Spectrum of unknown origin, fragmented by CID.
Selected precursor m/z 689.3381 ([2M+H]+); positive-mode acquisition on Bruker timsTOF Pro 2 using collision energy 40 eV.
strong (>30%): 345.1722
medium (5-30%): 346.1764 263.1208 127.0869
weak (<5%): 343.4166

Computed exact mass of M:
344.1649
Proposed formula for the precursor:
C36H43F2N8O4+
Identify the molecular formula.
C18H21FN4O2
RDB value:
10
Does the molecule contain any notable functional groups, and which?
amide, benzene ring, aryl fluoride
Enter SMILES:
O=C(Cc1cccc(F)c1)N1CCCN(c2nc(C3CC3)no2)CC1
Assigned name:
1-[4-(3-cyclopropyl-1,2,4-oxadiazol-5-yl)-1,4-diazepan-1-yl]-2-(3-fluorophenyl)ethan-1-one
